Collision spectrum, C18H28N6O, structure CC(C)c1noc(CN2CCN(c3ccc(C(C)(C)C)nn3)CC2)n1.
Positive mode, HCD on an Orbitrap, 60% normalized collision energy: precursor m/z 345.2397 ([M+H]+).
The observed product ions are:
56.0492 4; 57.0696 4; 80.0491 9; 82.0647 26; 148.0866 3; 152.1178 24;
163.1100 18; 164.1179 2; 176.1181 5; 178.1336 100; 189.1258 6; 190.1337 2;
204.1494 30; 233.1761 3
